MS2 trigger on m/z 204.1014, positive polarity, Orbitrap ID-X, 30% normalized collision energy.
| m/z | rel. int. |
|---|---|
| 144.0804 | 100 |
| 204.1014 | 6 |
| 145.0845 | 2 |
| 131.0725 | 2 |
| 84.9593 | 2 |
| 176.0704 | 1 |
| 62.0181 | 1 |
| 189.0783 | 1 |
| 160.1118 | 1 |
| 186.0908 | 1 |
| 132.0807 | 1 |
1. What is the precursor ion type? [M+H]+
2. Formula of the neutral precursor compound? C12H13NO2
3. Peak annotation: 144.0804 C10H10N+
4. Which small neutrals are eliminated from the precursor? C2H4O2 (acetic acid) to 144.0804
5. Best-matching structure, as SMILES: Cc1ccc2c(ccn2CCC(=O)O)c1
